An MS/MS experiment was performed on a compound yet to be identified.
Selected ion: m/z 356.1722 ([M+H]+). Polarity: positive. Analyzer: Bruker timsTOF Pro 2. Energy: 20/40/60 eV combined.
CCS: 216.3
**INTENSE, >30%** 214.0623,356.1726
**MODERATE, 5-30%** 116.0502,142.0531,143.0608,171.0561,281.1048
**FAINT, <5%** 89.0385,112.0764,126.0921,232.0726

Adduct [M+H]+ -> M = 356.1722 - 1.0073 = 355.1649 Da
Only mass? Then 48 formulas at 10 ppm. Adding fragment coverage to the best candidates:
C18H21N5O3 +1.4 ppm, 100%
C16H23F2N5S +2.0 ppm, 85%
C13H22ClN9O +3.8 ppm, 89%
C16H20F3N5O +8.2 ppm, 99%
Parsimony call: C18H21N5O3 (+1.4 ppm, RDBE 11) beats C16H20F3N5O, which covers the fragments equally but needs more heteroatom kinds.
Reading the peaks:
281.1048 C15H13N4O2+, loss of C3H9NO
214.0623 C11H8N3O2+, loss of C7H14N2O
171.0561 C10H7N2O+, loss of C8H15N3O2
143.0608 C9H7N2+, loss of C9H15N3O3
142.0531 C9H6N2+, loss of C9H16N3O3
126.0921 C7H12NO+, loss of C11H10N4O2
Likely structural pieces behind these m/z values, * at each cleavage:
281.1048 *C1CN(C(=O)c2cc(C(N)=O)n(-c3ccccc3)n2)CC1*
214.0623 *C(=O)c1cc(C(N)=O)n(-c2ccccc2)n1
143.0608 *c1cc(*)n(-c2ccccc2)n1
142.0531 *c1cc(*)n(-c2ccccc2)n1
Assigned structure CN1CCOC2CN(C(=O)c3cc(C(N)=O)n(-c4ccccc4)n3)CC21; molecular formula C18H21N5O3.
